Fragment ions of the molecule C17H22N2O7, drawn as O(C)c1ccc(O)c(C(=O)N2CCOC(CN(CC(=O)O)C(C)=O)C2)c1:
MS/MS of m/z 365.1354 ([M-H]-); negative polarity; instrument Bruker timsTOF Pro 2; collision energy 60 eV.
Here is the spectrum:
intense: m/z 108.0208 [C6H4O2-] 152.0114 [C7H4O4-]
moderate: m/z 79.0180 [C5H3O-] 107.0131 [C6H3O2-] 175.0273 [C9H5NO3-] 176.0345 [C9H6NO3-] 190.0503 [C10H8NO3-] 195.0537 [C9H9NO4-]
CCS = 181.6
